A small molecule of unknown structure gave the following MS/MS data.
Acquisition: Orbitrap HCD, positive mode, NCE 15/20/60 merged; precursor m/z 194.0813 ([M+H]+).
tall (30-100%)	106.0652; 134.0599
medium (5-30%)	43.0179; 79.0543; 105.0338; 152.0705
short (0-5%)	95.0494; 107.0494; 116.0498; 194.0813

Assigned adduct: [M+H]+. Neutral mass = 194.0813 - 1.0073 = 193.0740 Da.
Entry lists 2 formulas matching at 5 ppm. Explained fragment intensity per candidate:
C10H11NO3 +0.7 ppm, 100%
C8H13F2NS +1.8 ppm, 5%
C10H11NO3 accounts for m/z 134.0599 as C8H8NO+, something the runner-up C8H13F2NS cannot do.
Assigned: C10H11NO3; ppm error +0.7; rings + double bonds 6.
Breaking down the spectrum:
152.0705 C8H10NO2+, loss of ketene (C2H2O)
134.0599 C8H8NO+, loss of acetic acid (C2H4O2)
106.0652 C7H8N+, loss of C3H4O3
105.0338 C7H5O+, loss of C3H7NO2
79.0543 C6H7+, loss of C4H5NO3
43.0179 C2H3O+, loss of C8H9NO2
Substructure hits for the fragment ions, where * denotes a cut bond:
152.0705 *Nc1ccccc1CC(=O)O
134.0599 *c1ccccc1NC(C)=O
106.0652 *Cc1ccccc1N*
79.0543 *c1ccccc1*
On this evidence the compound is 2-(2-acetamidophenyl)acetic acid (C10H11NO3), SMILES CC(=O)Nc1ccccc1CC(=O)O.
